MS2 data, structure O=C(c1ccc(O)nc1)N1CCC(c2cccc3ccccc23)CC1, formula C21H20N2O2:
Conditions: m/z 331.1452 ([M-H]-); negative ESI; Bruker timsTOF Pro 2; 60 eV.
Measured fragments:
m/z=163.050, I=0.037
m/z=161.035, I=0.031
m/z=135.020, I=0.040
m/z=122.024, I=0.055
m/z=121.016, I=0.101
m/z=94.030, I=0.115
m/z=93.022, I=1.000
